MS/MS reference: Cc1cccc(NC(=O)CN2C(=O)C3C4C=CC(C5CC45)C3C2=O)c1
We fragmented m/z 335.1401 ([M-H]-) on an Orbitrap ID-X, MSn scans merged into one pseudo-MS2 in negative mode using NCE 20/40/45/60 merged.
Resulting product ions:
mz = 41.998; 82.030; 96.009; 110.025; 124.040; 145.066; 174.092; 182.061; 184.077; 188.072; 189.067; 202.088; 243.078; 244.085; 257.093; 335.140
relative abundance = 16; 4; 35; 19; 6; 4; 4; 4; 36; 47; 3; 6; 19; 3; 8; 100
